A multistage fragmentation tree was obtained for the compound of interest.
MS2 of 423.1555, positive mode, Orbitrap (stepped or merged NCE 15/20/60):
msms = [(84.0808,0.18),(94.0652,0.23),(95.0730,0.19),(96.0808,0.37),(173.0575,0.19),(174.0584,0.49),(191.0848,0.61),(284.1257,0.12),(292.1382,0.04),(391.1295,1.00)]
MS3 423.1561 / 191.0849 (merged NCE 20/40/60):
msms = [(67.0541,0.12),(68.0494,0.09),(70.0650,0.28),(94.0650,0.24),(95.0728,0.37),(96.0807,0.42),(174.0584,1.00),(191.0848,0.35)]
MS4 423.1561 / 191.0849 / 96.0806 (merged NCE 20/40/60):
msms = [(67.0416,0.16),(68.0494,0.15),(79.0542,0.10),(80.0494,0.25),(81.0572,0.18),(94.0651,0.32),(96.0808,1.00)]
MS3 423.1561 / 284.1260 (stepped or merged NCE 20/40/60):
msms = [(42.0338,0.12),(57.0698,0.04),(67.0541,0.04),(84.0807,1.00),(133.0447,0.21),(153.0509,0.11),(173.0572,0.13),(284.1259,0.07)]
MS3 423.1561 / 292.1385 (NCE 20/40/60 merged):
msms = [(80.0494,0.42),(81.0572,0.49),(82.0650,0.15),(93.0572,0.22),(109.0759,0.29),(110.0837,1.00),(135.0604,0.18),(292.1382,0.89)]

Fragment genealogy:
C18H26F3N2O4S+, minus C11H11F3O2 gives C7H15N2O2S+, minus CH5NO2S gives C6H10N+
C18H26F3N2O4S+, minus C3H9NO3S gives C15H17F3NO+
What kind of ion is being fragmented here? [M+H]+. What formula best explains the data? C18H25F3N2O4S. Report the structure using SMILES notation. COC1(CNC(=O)CCc2ccc(C(F)(F)F)cc2)CCN(S(C)(=O)=O)CC1.
